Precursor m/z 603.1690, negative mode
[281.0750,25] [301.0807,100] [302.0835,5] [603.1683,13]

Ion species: [2M-H]-. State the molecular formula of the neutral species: C13H13F3N2O3. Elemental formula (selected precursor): C26H25F6N4O6-. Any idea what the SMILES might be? O=C(NCc1cccc(C(=O)O)c1)NC1CC1C(F)(F)F. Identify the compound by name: rac-3-[({[(1R,2R)-2-(trifluoromethyl)cyclopropyl]carbamoyl}amino)methyl]benzoic acid. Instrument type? Bruker timsTOF Pro 2. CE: 20 eV. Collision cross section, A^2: 234.3.
